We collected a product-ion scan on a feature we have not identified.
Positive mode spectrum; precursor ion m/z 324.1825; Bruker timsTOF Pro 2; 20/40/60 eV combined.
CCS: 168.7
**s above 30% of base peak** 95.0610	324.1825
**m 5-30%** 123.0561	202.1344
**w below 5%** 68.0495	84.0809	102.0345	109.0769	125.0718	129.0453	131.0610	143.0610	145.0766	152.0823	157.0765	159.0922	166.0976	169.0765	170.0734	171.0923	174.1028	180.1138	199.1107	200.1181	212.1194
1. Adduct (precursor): [M+H]+
2. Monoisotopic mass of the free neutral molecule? 323.1746
3. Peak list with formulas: 202.1344 C12H16N3+; 180.1138 C9H14N3O+; 157.0765 C10H9N2+; 145.0766 C9H9N2+; 131.0610 C8H7N2+; 123.0561 C6H7N2O+; 95.0610 C5H7N2+; 68.0495 C4H6N+
4. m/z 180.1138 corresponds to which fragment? C9H14N3O+
5. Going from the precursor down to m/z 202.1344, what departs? C6H6N2O
6. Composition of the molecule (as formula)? C18H21N5O
7. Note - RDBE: 11
8. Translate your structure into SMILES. Cc1cnn(CC(=O)N2CCCN(c3ccc(C#N)cc3)CC2)c1
